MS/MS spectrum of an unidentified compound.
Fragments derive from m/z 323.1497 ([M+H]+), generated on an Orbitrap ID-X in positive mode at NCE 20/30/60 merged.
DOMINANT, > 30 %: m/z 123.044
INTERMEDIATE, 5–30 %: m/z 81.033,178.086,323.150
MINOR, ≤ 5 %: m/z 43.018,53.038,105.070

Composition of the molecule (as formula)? C18H18N4O2. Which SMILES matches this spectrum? Cc1cc(C(=O)N2CC(n3cc(-c4ccccc4)nn3)C2)c(C)o1.
